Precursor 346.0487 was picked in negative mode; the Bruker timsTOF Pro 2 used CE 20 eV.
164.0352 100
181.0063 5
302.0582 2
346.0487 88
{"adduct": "[M-H]-", "formula": "C17H14ClNO5", "precursor_ion": "C17H13ClNO5-", "fragments": "181.0063 C9H6ClO2-; 164.0352 C8H6NO3-", "rdbe": "11", "smiles": "O=C(O)CC(NC(=O)c1ccc2c(c1)OCO2)c1cccc(Cl)c1"}
